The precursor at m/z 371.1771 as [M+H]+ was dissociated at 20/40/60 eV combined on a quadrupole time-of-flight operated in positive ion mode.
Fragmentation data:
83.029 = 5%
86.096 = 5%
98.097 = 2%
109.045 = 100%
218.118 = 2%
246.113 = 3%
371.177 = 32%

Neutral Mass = 370.1693
Formula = C21H23FN2O3
Diagnostic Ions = 109.045 = fluorobenzyl
Smiles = O=C(COc1ccccc1C(=O)N1CCCCC1)NCc1ccc(F)cc1
Name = N-[(4-fluorophenyl)methyl]-2-[2-(piperidine-1-carbonyl)phenoxy]acetamide
